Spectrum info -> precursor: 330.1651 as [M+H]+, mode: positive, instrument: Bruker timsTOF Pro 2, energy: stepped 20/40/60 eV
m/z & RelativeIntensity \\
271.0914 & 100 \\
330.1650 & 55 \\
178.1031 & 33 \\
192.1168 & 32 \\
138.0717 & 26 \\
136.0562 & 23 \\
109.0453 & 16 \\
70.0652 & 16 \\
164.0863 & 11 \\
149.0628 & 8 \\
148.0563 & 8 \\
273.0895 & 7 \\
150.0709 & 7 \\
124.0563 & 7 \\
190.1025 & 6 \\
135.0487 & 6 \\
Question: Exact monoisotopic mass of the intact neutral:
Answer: 329.1573
Question: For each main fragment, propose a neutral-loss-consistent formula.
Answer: 271.0914 C12H16FN2O2S+, 192.1168 C7H18N3OS+, 178.1031 C11H13FN+, 138.0717 C8H9FN+, 136.0562 C8H7FN+
Question: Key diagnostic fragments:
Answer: 109.0453 = fluorobenzyl
Question: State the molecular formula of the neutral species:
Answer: C15H24FN3O2S
Question: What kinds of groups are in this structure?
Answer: aniline nitrogen; sulfonamide; benzene ring; piperidine; aryl fluoride
Question: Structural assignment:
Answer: Cc1cc(F)ccc1N1CCCC(NS(=O)(=O)NC(C)C)C1
